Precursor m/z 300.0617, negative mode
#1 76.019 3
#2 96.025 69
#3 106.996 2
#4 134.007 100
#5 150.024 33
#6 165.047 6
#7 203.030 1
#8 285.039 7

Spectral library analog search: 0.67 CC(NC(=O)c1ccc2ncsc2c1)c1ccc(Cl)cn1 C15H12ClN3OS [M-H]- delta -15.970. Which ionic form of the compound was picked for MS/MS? [M-H]-. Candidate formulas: C9H12ClN7O3 (-0.1 ppm), C15H12FN3OS (+1.5 ppm), C8H20N3O3PS2 (+2.0 ppm), C8H9F2N9S (+6.7 ppm), C7H8F5N7O (-6.9 ppm); 48 CHNOPSFCl formulas within 10 ppm. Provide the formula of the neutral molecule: C15H12FN3OS. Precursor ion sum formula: C15H11FN3OS-. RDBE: 11. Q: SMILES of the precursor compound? CC(NC(=O)c1ccc2ncsc2c1)c1cncc(F)c1. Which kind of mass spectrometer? Bruker timsTOF Pro 2. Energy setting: 40 eV. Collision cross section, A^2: 170.6.
